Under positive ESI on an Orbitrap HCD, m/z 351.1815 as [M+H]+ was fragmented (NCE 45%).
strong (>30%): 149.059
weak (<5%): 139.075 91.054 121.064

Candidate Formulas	C20H22N4O2 (-0.1 ppm), C13H22N10S (-2.1 ppm), C13H19FN10O (+4.3 ppm), C18H27N2O3P (-4.9 ppm); 24 CHNOPSFCl formulas within 5 ppm
Formula	C20H22N4O2
Name	1-(3-METHOXY-4-METHYLBENZOYL)-3-{3-METHYL-3H-IMIDAZO[4,5-B]PYRIDIN-2-YL}PYRROLIDINE
Smiles	COc1cc(C(=O)N2CCC(c3nc4cccnc4n3C)C2)ccc1C
